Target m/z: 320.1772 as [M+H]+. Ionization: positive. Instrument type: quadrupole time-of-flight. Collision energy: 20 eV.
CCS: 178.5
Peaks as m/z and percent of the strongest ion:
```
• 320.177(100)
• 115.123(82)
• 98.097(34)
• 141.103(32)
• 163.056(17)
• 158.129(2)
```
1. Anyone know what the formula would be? C17H22FN3O2
2. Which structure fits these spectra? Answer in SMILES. c1c(F)ccc2oc(C(C)NC(=O)NC3CCN(C)CC3)cc12
3. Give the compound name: 3-[1-(5-fluoro-1-benzofuran-2-yl)ethyl]-1-(1-methylpiperidin-4-yl)urea
